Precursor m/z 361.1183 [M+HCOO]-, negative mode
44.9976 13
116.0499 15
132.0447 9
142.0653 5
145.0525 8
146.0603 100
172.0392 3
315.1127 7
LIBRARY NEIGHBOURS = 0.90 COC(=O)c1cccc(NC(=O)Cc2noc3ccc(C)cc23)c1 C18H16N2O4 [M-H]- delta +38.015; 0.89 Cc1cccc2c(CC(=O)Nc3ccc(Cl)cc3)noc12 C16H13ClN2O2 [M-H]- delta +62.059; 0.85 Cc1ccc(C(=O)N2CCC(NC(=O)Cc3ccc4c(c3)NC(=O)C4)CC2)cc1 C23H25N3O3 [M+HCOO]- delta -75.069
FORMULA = C20H16N2O2
SMILES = Cc1ccc2onc(CC(=O)Nc3ccc4ccccc4c3)c2c1
NAME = 2-(5-methyl-1,2-benzisoxazol-3-yl)-N-(2-naphthyl)acetamide
INSTRUMENT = Orbitrap ID-X
COLLISION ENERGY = 60% (normalized)
